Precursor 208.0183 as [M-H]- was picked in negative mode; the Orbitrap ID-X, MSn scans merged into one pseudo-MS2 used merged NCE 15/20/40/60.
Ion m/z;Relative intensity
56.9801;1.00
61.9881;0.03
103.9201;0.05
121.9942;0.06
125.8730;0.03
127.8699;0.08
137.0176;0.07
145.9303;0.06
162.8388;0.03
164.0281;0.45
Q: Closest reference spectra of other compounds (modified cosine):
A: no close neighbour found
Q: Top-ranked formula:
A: C8H7N3O2S
Q: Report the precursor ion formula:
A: C8H6N3O2S-
Q: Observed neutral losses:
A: CO2 (carbon dioxide) to 164.0281
Q: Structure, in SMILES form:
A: OC(=O)c1cnc(-c2cnn(C)c2)s1
